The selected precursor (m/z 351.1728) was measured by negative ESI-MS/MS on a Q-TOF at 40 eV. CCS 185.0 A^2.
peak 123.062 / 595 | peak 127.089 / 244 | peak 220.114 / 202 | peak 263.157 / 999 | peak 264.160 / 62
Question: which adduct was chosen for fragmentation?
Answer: [M+HCOO]-
Question: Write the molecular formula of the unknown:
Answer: C17H23FN2O2
Question: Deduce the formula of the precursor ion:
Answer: C18H24FN2O4-
Question: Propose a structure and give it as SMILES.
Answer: CC(=O)N1CCC(C)(C(=O)NCCc2ccc(F)cc2C)C1
